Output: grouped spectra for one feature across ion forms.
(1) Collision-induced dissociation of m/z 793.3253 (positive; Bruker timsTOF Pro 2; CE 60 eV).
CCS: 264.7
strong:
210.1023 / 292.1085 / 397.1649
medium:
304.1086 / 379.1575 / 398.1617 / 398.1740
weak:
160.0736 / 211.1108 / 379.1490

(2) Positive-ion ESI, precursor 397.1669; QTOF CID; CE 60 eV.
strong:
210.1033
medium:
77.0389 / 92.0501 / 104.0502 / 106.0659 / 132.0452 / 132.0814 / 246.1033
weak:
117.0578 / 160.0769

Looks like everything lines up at 396.1590 from 793.3253 as [2M+H]+, 396.1596 from 397.1669 as [M+H]+ neutral.
{"formula": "C24H20N4O2", "fragments": "from the [2M+H]+ precursor, 397.1649 C24H21N4O2+; 379.1575 C24H19N4O+; 304.1086 C18H14N3O2+; 292.1085 C17H14N3O2+; 210.1023 C13H12N3+", "smiles": "O=C(Nc1ccccc1-c1nc2ccccc2[nH]1)C1CC(=O)N(c2ccccc2)C1", "name": "N-[2-(1H-1,3-benzodiazol-2-yl)phenyl]-5-oxo-1-phenylpyrrolidine-3-carboxamide"}
